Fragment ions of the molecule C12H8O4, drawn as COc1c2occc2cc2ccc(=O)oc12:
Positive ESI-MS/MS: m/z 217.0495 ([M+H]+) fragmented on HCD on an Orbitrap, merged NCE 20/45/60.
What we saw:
# mid-size peaks
89.0382, 90.0461, 118.0410, 161.0595
# big peaks
174.0310 [C10H6O3+], 202.0259 [C11H6O4+], 217.0494 [C12H9O4+]
